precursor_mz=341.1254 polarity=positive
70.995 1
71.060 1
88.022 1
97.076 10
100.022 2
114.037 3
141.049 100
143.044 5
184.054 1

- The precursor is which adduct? [M+H]+
- Exact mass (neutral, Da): 340.1169
- Candidate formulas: C20H15F3N2 (-1.8 ppm), C15H18F2N4OS (+3.5 ppm), C15H13FN8O (-4.4 ppm); 70 CHNOPSFCl formulas within 10 ppm
- Give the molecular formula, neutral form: C15H18F2N4OS
- Top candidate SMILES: CN(C)c1nc(CNC(=O)NCCc2c(F)cccc2F)cs1
- Identify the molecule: 1-[2-(2,6-difluorophenyl)ethyl]-3-{[2-(dimethylamino)-1,3-thiazol-4-yl]methyl}urea
- Instrument: Bruker timsTOF Pro 2
- Which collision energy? 40 eV
- CCS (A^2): 173.3
